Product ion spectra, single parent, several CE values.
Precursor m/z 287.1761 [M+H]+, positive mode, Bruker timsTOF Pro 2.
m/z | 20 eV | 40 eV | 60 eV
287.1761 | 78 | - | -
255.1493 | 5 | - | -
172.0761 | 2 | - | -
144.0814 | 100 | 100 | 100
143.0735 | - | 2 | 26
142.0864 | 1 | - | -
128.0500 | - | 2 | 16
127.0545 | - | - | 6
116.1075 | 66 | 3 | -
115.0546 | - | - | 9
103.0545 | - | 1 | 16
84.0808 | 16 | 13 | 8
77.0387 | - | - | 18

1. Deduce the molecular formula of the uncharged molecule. C17H22N2O2
2. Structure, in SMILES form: COC1CCCN(C(=O)Cc2cn(C)c3ccccc23)C1
